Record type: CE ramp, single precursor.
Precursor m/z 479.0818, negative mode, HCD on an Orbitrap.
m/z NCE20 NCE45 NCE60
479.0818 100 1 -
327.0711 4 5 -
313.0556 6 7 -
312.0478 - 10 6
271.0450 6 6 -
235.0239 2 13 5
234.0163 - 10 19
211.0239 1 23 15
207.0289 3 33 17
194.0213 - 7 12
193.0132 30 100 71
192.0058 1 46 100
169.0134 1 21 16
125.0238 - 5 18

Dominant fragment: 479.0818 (C21H19O13-) at low energy, 192.0058 (C9H4O5-) at high energy.
Which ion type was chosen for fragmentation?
[M-H]-
Peak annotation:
235.0239 C11H7O6-; 234.0163 C11H6O6-; 211.0239 C9H7O6-; 207.0289 C10H7O5-; 194.0213 C9H6O5-; 193.0132 C9H5O5-; 192.0058 C9H4O5-; 169.0134 C7H5O5-
Determine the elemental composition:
C21H20O13
Chemotaxonomic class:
Benzenoids / Benzene and substituted derivatives
What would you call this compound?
11-o-Galloylbergenin
Elucidated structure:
c1(O)cc(C(=O)OCC2OC3c4c(cc(O)c(OC)c4O)C(=O)OC3C(O)C2O)cc(O)c1O
Organism(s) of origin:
Peltophorum africanum, Mallotus japonicus, Lotus japonicus and others
